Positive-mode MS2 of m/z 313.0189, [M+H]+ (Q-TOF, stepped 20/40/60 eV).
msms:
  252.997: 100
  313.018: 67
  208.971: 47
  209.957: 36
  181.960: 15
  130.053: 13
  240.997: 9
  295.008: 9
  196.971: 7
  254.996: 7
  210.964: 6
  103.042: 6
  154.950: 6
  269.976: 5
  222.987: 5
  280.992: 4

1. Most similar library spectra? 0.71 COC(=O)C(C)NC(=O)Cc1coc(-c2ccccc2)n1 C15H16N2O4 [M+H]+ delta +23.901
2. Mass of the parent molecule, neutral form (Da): 312.0110
3. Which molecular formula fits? C12H13BrN2O3
4. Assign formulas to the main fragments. 295.008 C12H12BrN2O2+, 252.997 C10H10BrN2O+, 240.997 C9H10BrN2O+, 209.957 C8H5BrNO+, 208.971 C8H6BrN2+, 196.971 C7H6BrN2+, 181.960 C7H5BrN+, 130.053 C8H6N2+
5. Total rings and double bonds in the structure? 7
6. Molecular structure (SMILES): C(OC)C(=O)Nc1cc(Br)ccc1C1=NCCO1
